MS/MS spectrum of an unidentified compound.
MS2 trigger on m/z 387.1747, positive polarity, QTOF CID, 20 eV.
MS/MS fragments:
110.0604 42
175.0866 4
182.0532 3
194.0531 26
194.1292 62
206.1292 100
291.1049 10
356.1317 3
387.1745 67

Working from [M+H]+: M = 387.1747 - 1.0073 = 386.1674 Da.
A 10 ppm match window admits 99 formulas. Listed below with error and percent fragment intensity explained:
C14H26N8OS2 +0.8 ppm, 100%
C19H20F2N6O +2.0 ppm, 100%
C21H26N2O3S +2.6 ppm, 99%
C13H22N8O6 +3.1 ppm, 100%
C17H26N2O8 -3.9 ppm, 100%
Both C19H20F2N6O and C13H22N8O6 account for the product ions equally. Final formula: C19H20F2N6O (+2.0 ppm, RDBE 12).
Reading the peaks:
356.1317 C18H16F2N5O+, loss of methylamine (CH5N)
291.1049 C14H13F2N4O+, loss of C5H8N2
206.1292 C11H16N3O+, loss of C8H5F2N3
194.1292 C10H16N3O+, loss of C9H5F2N3
194.0531 C9H6F2N3+, loss of C10H15N3O
182.0532 C8H6F2N3+, loss of C11H15N3O
175.0866 C10H11N2O+, loss of C9H10F2N4
110.0604 C6H8NO+, loss of C13H13F2N5
Fragment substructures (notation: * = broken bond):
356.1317 *C(=O)CC(CNc1ncnc2cc(F)c(F)cc12)C(*)c1cnn(C)c1C
291.1049 *C1C(CNc2ncnc3cc(F)c(F)cc23)CC(=O)N1C
206.1292 *CC1CC(=O)N(C)C1c1cnn(C)c1C
194.1292 *C1CC(=O)N(C)C1c1cnn(C)c1C
These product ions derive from C(Nc1ncnc2cc(F)c(F)cc12)C1CC(=O)N(C)C1c1cnn(C)c1C, molecular formula C19H20F2N6O.
